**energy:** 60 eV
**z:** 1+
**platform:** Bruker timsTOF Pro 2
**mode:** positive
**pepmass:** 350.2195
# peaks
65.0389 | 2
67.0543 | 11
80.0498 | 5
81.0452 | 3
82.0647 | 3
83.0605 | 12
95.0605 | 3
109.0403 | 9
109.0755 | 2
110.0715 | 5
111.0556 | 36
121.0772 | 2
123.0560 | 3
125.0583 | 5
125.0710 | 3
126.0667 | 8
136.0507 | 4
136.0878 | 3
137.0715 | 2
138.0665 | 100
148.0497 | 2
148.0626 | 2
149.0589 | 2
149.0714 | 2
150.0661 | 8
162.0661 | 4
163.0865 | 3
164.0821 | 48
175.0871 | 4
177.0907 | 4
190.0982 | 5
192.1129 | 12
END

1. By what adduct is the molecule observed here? [M+H]+
2. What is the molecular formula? C17H27N5O3
3. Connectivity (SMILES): Cn1ccnc(N2CCC(NC(=O)NC(COC)C3CC3)CC2)c1=O
